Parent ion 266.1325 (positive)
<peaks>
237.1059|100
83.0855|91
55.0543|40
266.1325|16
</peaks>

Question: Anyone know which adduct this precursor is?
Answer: [M+H]+
Question: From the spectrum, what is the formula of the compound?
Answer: C13H19N3OS
Question: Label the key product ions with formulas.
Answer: 237.1059 C12H17N2OS+; 83.0855 C6H11+; 55.0543 C4H7+
Question: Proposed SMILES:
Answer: s1c(NC(=O)C2(C)CCCC2)nc2c1CNCC2
Question: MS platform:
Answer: Orbitrap ID-X, MSn scans merged into one pseudo-MS2
Question: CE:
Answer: NCE 20/30/40/60 merged
